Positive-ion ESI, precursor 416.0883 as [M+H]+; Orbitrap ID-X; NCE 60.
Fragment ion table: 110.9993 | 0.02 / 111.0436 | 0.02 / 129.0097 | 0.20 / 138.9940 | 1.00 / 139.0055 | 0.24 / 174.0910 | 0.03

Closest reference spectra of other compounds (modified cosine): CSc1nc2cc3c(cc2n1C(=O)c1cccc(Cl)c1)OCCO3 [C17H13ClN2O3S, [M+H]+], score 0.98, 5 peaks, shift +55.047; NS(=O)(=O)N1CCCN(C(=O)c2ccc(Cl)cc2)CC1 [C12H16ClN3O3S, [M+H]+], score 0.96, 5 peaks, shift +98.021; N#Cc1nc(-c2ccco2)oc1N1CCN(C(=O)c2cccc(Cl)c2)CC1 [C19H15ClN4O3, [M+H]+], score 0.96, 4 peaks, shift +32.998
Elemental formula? C21H18ClNO6
What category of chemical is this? Organoheterocyclic compounds > Indoles and derivatives > Benzoylindoles
Which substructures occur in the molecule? carboxylic acid, ester, methoxy, benzene ring, indole, aryl chloride
Enter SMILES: c1cc(C(=O)n2c(C)c(CC(=O)OCC(=O)O)c3cc(OC)ccc32)ccc1Cl
What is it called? acemetacin
